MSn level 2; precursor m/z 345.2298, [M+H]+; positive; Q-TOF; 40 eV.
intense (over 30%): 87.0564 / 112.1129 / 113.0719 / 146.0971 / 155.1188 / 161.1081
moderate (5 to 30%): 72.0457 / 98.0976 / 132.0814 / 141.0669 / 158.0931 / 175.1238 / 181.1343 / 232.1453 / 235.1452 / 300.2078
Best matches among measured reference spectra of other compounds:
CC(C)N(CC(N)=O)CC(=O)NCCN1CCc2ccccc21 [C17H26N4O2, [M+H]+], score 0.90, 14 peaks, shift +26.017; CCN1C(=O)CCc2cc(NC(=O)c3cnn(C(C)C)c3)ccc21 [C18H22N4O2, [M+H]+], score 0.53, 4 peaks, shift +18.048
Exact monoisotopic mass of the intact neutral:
344.2212
Candidate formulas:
C19H28N4O2 (+3.8 ppm), C16H32ClF3N2 (+5.6 ppm), C14H29ClN8 (+6.3 ppm), C14H26F2N8 (-6.8 ppm), C18H32O6 (+7.7 ppm); 21 CHNOPSFCl formulas within 10 ppm
Chemical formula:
C19H28N4O2
Structure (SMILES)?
NC(=O)CN(CC(=O)NCCN1CCc2ccccc21)C1CCCC1
